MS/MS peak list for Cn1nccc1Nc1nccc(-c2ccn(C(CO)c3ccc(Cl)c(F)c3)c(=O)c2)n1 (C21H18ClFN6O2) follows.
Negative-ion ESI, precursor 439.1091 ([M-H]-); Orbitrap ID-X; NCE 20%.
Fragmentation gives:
strong (>30%): 421.0974 439.1080
weak (<5%): 409.0975
